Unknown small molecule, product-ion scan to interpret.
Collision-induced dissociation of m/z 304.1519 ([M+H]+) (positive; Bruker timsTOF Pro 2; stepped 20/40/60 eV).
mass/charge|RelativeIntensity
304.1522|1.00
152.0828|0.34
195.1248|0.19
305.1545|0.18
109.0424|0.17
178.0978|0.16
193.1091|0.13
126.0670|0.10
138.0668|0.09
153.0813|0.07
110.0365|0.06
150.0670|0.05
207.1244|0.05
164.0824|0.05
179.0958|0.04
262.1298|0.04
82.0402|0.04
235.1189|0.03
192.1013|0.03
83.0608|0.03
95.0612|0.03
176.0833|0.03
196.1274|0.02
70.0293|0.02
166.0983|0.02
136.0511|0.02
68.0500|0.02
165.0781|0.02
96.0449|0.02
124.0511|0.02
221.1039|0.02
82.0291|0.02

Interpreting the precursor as [M+H]+ gives M = 304.1519 - 1.0073, i.e. 303.1446 Da.
Taking C13H17N7O2 from the 26 candidates at 10 ppm (+0.8 ppm error, RDBE 9).
Major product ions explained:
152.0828 C7H10N3O+, loss of C6H8N4O
138.0668 C6H8N3O+, loss of C7H10N4O
126.0670 C5H8N3O+, loss of C8H10N4O
110.0365 C4H4N3O+, loss of C9H14N4O
109.0424 C5H5N2O+, loss of C8H13N5O
Annotation: c1(N2CCN(C(=O)Cn3cncn3)CC2)nccc(OC)n1, C13H17N7O2
